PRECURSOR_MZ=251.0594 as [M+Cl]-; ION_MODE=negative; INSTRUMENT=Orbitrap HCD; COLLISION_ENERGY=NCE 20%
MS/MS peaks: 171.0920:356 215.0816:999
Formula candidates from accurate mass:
C12H12N2O2 (+0.6 ppm), C9H16ClF3 (+3.4 ppm), C7H15F3N2S (-3.7 ppm), C9H13FN2O3 (-4.7 ppm); 5 CHNOPSFCl formulas within 5 ppm
MolecularFormula:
C12H12N2O2
What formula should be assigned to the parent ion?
C12H12ClN2O2-
Best-matching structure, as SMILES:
CCc1[nH]c(-c2ccccc2)nc1C(=O)O
